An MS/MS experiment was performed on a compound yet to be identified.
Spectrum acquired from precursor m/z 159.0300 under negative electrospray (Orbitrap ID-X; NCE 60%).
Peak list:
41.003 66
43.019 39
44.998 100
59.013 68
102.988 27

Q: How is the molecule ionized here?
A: [M-H]-
Q: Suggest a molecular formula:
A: C6H8O5
Q: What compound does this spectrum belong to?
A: 2-Oxoadipic acid
Q: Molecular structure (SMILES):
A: C(CCC(=O)O)C(=O)C(=O)O
Q: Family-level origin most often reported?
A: Hominidae
